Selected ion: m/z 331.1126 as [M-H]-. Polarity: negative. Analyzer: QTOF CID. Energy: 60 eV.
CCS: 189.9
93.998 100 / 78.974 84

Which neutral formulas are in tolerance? C17H20N2O3S (+1.2 ppm), C13H24F3O2PS (+3.6 ppm), C14H24N2O3S2 (-8.9 ppm); 72 CHNOPSFCl formulas within 10 ppm. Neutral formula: C17H20N2O3S. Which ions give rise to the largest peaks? 93.998 CH4NO2S-, 78.974 HNO2S-. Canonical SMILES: Cc1cc(C)cc(C(=O)Nc2ccc(CNS(C)(=O)=O)cc2)c1.
